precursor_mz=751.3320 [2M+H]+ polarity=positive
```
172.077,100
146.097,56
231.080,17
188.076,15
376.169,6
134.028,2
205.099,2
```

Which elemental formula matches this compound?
C19H25N3O3S
Identify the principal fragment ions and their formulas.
188.076 C8H14NO2S+, 172.077 C11H10NO+, 146.097 C10H12N+
In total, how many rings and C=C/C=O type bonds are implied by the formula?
9
Structural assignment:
Cc1ccc2[nH]c(C(=O)NC3CCCN(S(=O)(=O)C4CC4)C3)cc2c1C
Instrument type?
Bruker timsTOF Pro 2
Energy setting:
60 eV
CCS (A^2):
266.2
